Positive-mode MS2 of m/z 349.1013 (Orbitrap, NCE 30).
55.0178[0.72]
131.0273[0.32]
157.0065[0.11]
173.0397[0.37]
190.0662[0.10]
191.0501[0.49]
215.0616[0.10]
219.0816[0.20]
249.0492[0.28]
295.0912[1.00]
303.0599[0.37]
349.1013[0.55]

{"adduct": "[M+H]+", "formula": "C17H17FN2O3S", "groups": "ester, lactam, thioether, benzene ring, aryl fluoride", "smiles": "c1cc(F)cc(C2C(C(=O)OCC)=C(C)N=C3SCCC(=O)N32)c1"}
